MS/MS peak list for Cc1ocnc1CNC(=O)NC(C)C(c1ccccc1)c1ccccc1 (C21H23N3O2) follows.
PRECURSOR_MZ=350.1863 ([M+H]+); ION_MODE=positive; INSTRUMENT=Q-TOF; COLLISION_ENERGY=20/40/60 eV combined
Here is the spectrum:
91.055 8%; 96.045 100%; 113.072 42%; 115.055 2%; 117.071 3%; 195.117 3%
